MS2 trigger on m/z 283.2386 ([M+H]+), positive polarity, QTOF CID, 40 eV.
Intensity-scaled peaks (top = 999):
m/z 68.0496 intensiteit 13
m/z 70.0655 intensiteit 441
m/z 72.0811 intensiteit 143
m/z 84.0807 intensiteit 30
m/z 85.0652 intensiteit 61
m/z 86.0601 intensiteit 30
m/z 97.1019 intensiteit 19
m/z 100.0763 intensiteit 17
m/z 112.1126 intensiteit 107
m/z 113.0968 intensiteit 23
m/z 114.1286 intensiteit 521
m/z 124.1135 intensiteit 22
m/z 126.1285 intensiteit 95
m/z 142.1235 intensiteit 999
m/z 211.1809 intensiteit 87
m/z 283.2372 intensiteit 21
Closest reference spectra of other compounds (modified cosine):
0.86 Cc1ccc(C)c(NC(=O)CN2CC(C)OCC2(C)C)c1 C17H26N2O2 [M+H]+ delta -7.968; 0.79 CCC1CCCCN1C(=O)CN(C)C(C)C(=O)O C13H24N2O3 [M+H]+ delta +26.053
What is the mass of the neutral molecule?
282.2307
Best-fit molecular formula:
C16H30N2O2
Which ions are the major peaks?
211.1809 C12H23N2O+; 142.1235 C8H16NO+; 126.1285 C8H16N+; 114.1286 C7H16N+; 112.1126 C7H14N+; 85.0652 C5H9O+; 72.0811 C4H10N+; 70.0655 C4H8N+
Identify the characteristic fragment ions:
84.0807 = tetrahydropyridinium (piperidine type)
Which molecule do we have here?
1-(3,5-dimethylpiperidin-1-yl)-2-(2,5,5-trimethylmorpholin-4-yl)ethan-1-one
What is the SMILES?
CC1CC(C)CN(C(=O)CN2CC(C)OCC2(C)C)C1
